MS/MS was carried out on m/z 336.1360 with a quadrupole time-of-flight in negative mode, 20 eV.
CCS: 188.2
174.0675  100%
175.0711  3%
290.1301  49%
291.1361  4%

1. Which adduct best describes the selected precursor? [M+HCOO]-
2. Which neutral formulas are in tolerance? C12H22ClF4N (+0.4 ppm), C18H17N3O (+2.2 ppm), C8H18FN9S (-4.1 ppm), C10H21N5O3S (+4.4 ppm), C13H23FNO3P (-7.4 ppm); 21 CHNOPSFCl formulas within 10 ppm
3. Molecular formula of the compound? C18H17N3O
4. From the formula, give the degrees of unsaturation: 12
5. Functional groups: nitrile; urea; benzene ring
6. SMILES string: N#Cc1ccc(CNC(=O)NC2Cc3ccccc3C2)cc1
